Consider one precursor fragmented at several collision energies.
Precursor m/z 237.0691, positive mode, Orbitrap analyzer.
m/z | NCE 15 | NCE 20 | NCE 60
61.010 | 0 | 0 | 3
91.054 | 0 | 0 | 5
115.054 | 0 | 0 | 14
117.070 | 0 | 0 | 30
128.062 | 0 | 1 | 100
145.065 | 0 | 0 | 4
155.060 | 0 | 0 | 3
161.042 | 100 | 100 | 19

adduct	[M+H]+
fragments	161.042 C10H9S+
formula	C11H12N2O2S
class	Benzothiophenes / 1-benzothiophenes
smiles	CC(c1cc2ccccc2s1)N(O)C(N)=O
name	Zileuton
